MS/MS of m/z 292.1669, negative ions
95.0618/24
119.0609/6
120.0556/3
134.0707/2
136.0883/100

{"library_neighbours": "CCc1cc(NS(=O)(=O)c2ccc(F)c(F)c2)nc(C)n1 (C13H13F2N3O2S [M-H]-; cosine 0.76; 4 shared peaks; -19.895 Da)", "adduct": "[M-H]-", "neutral_mass": "293.1739", "candidate_formulas": "C15H23N3O3 (+0.8 ppm), C9H24N7O2P (+4.3 ppm), C8H20FN9O2 (+6.1 ppm), C13H20FN7 (-7.7 ppm), C13H22F3N3O (+9.1 ppm); 14 CHNOPSFCl formulas within 10 ppm", "formula": "C15H23N3O3", "fragments": "136.0883 C7H10N3-, 120.0556 C6H6N3-, 119.0609 C7H7N2-", "smiles": "Cc1nc(C)c(C)c(NCC(C(=O)O)C2CCOCC2)n1", "instrument": "Bruker timsTOF Pro 2", "collision_energy": "60 eV", "ccs": "176.1"}
